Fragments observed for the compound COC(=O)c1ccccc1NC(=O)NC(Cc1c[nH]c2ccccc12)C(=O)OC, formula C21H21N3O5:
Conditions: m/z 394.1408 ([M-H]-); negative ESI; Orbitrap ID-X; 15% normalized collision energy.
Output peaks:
DOMINANT (>30%): m/z 116.0496 [C8H6N-], 150.0548 [C8H8NO2-], 233.0549 [C11H9N2O4-], 245.0548 [C12H9N2O4-], 362.1121 [C20H16N3O4-]
INTERMEDIATE (5-30%): m/z 41.9979 [CNO-], 161.0341 [C8H5N2O2-], 201.0290 [C10H5N2O3-], 217.0964 [C12H13N2O2-], 265.0806 [C12H13N2O5-], 319.1068 [C19H15N2O3-]
MINOR (<5%): m/z 330.0856 [C19H12N3O3-]
